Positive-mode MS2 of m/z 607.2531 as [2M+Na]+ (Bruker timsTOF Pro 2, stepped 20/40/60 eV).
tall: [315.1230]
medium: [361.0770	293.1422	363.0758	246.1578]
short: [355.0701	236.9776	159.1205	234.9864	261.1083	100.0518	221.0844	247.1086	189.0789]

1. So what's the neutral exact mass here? 292.1324
2. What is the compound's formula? C17H16N4O
3. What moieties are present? amide, nitrile, benzene ring
4. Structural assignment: N#Cc1cccc(C2(NC(=O)CCc3cnccn3)CC2)c1
5. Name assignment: N-[1-(3-cyanophenyl)cyclopropyl]-3-(pyrazin-2-yl)propanamide
